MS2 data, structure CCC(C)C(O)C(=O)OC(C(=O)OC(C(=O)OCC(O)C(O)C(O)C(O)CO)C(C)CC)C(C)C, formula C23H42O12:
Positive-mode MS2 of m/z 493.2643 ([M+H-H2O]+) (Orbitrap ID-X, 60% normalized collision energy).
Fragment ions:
45.0334 [80]
55.0540 [31]
69.0332 [87]
69.0696 [96]
73.0645 [66]
81.0332 [24]
83.0489 [46]
85.0283 [17]
87.0801 [100]
99.0438 [22]
129.0540 [21]
295.1756 [24]
